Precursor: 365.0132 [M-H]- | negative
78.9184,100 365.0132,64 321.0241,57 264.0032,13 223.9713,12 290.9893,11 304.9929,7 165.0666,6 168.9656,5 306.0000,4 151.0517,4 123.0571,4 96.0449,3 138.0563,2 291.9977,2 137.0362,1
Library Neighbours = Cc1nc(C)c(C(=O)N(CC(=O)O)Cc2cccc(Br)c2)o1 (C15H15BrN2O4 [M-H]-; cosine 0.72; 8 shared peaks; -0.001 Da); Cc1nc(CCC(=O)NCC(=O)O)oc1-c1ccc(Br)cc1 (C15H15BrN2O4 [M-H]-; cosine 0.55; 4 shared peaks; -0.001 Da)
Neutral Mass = 366.0215
Formula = C15H15BrN2O4
Precursor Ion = C15H14BrN2O4-
Diagnostic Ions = 78.9184 = bromide
Smiles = Cc1noc(C)c1C(=O)N(CC(=O)O)Cc1cccc(Br)c1
Instrument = Bruker timsTOF Pro 2
Collision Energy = stepped 20/40/60 eV
Ccs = 177.2
